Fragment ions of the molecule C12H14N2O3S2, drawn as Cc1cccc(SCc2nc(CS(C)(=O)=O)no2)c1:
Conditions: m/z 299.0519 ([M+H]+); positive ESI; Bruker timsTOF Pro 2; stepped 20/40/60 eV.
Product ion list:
M/Z,Height,Annotation
137.0423,1.00,C8H9S+
299.0523,0.66,C12H15N2O3S2+
91.0546,0.37,C7H7+
220.0669,0.31,C11H12N2OS+
97.0400,0.24,C4H5N2O+
152.0534,0.18,
120.0117,0.16,
135.0266,0.16,C8H7S+
125.0421,0.12,C7H9S+
124.0343,0.09,C7H8S+
180.0484,0.09,
93.0701,0.09,C7H9+
176.0254,0.08,C5H8N2O3S+
139.0397,0.08,
123.0263,0.08,C7H7S+
77.0389,0.07,C6H5+
105.0699,0.05,
162.0373,0.04,
119.0496,0.04,
146.0603,0.04,
Ion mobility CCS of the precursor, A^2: 160.7
